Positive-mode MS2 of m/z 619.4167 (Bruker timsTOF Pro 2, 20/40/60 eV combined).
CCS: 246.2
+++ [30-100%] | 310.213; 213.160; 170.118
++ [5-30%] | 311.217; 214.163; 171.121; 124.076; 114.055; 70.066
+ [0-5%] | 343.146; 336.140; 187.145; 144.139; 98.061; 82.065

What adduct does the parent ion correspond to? [2M+H]+
Proposed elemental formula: C16H27N3O3
Formula, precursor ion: C32H55N6O6+
Which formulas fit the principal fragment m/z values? 310.213 C16H28N3O3+; 213.160 C11H21N2O2+; 187.145 C9H19N2O2+; 170.118 C9H16NO2+; 124.076 C7H10NO+; 114.055 C5H8NO2+; 70.066 C4H8N+
IHD? 5
Substructures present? urea; pyrrolidine
Inferred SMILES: Cc1noc(C)c1C(C)NC(=O)N1CCC(OCC(C)C)C1
Compound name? N-[1-(3,5-dimethyl-1,2-oxazol-4-yl)ethyl]-3-(2-methylpropoxy)pyrrolidine-1-carboxamide
